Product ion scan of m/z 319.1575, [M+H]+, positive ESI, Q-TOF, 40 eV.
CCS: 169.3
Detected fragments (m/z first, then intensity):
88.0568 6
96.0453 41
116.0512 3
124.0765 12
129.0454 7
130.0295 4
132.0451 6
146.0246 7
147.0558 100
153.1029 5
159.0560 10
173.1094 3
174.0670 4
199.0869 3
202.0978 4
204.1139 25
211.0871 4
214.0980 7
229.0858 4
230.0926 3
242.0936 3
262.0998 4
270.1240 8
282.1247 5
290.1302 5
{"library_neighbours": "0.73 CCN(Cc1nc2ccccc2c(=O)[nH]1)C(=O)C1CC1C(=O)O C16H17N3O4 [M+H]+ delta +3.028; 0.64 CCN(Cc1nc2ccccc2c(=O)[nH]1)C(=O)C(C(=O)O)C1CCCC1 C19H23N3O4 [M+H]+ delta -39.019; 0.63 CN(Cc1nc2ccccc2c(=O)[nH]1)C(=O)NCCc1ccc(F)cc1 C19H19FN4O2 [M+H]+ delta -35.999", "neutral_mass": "318.1492", "formula": "C16H19FN4O2", "precursor_ion": "C16H20FN4O2+", "smiles": "C(=O)(N(CC)Cc1nc2ccccc2c(=O)[nH]1)C1(F)CCNC1"}
